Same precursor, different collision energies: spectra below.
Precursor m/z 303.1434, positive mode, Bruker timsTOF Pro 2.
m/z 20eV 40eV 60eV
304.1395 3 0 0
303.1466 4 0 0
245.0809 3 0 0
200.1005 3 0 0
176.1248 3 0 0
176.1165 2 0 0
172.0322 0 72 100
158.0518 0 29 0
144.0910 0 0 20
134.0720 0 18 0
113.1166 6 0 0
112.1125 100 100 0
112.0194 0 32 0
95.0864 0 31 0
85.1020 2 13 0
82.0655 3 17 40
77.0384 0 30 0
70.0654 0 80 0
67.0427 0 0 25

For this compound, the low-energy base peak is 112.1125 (C7H14N+) and the high-energy base peak is 172.0322 (C6H4F2N3O+).
- State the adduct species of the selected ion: [M+H-H2O]+
- Note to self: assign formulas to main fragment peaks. 172.0322 C6H4F2N3O+, 158.0518 C6H6F2N3+, 112.1125 C7H14N+, 95.0864 C7H11+, 82.0655 C5H8N+, 70.0654 C4H8N+, 67.0427 C4H5N+
- Suggest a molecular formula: C13H19F3N4O2
- What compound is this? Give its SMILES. Cn1cc(NC(=O)N(CC(C)(C)O)C2CC2)c(C(F)(F)F)n1
- Name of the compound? 3-cyclopropyl-3-(2-hydroxy-2-methylpropyl)-1-[1-methyl-3-(trifluoromethyl)-1H-pyrazol-4-yl]urea
